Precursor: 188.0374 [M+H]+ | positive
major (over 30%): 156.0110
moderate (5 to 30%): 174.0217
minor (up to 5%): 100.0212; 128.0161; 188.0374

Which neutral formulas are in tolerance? C5H11F2NS2 (+0.1 ppm), C7H9NO3S (-1.0 ppm), C5H3F2N5O (-2.4 ppm), C4H7F2NO5 (+4.8 ppm); 5 CHNOPSFCl formulas within 5 ppm. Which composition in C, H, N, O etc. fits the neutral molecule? C7H9NO3S. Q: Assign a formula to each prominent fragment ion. 174.0217 C6H8NO3S+; 156.0110 C6H6NO2S+. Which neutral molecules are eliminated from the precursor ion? CH4O (methanol) to 156.0110. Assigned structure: s1c(COC)nc(C)c1C(=O)O. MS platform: Orbitrap ID-X. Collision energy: 20% (normalized).
